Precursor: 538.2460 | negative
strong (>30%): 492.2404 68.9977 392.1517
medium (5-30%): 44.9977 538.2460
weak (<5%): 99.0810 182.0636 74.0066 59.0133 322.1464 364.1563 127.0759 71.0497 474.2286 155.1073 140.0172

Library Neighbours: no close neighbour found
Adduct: [M+HCOO]-
Formula: C26H39NO6S
Fragments: 492.2404 C26H38NO6S-
Smiles: CC(=Cc1csc(C)n1)C1CC2OC2CCCC(C)C(O)C(C)C(=O)C(C)(C)C(O)CC(=O)O1
Name: Epothilone A
Main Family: Polyangiaceae
Instrument: Orbitrap ID-X
Collision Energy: stepped or merged NCE 15/20/60
